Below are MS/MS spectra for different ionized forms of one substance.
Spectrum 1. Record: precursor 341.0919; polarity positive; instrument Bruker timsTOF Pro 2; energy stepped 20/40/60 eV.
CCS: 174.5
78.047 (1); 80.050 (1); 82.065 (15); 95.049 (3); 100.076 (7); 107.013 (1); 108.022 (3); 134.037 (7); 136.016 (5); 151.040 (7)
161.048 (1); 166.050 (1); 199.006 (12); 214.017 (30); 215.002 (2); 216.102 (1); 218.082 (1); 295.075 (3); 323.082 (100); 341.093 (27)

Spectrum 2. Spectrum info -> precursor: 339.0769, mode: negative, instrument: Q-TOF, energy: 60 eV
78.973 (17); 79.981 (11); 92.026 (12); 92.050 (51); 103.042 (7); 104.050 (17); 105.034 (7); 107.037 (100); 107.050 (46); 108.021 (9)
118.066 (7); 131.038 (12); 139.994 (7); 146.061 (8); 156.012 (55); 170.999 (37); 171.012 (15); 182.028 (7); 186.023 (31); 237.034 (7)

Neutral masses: 340.0846 from 341.0919 as [M+H]+; 340.0842 from 339.0769 as [M-H]-.
Write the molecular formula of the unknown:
C13H16N4O5S
Annotate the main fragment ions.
from the [M+H]+ precursor, 323.082 C13H15N4O4S+, 214.017 C8H8NO4S+, 199.006 C8H7O4S+, 151.040 C8H7O3+
What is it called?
5-{[(1-ethyl-1H-1,2,3-triazol-4-yl)methyl]sulfamoyl}-2-methoxybenzoic acid
Structure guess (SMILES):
CCn1cc(CNS(=O)(=O)c2ccc(OC)c(C(=O)O)c2)nn1
